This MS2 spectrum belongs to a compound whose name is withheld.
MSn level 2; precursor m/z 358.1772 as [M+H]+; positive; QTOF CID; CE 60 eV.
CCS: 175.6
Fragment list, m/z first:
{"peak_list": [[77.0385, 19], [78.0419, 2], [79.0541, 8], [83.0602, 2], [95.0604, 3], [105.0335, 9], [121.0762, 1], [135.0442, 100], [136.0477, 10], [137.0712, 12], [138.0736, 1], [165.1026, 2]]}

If [M+H]+ is correct, the neutral compound is 358.1772 - 1.0073 = 357.1699 Da.
53 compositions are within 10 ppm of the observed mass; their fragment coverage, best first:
C12H23N9O2S +1.1 ppm, 100%
C14H24ClN7O2 +5.4 ppm, 100%
C13H24N7O3P +5.9 ppm, 100%
C14H21F2N7O2 -7.2 ppm, 100%
C19H23N3O4 +3.0 ppm, 99%
Tied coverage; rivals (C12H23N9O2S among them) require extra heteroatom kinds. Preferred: C19H23N3O4, +3.0 ppm, RDBE 10.
Sub-formulas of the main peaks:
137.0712 C7H9N2O+, loss of C12H15NO3
135.0442 C8H7O2+, loss of C11H17N3O2; methylenedioxybenzyl or methoxybenzoyl
105.0335 C7H5O+, loss of C12H19N3O3
79.0541 C6H7+, loss of C13H17N3O4
77.0385 C6H5+, loss of C13H19N3O4; phenyl
Proposed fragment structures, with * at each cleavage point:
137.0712 *CCOC(*)c1ccnn1C
135.0442 *Cc1ccc2c(c1)OCO2
We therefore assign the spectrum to n1(C)nccc1C1OCCCC1C(=O)N(C)Cc1ccc2c(c1)OCO2, a compound of formula C19H23N3O4.
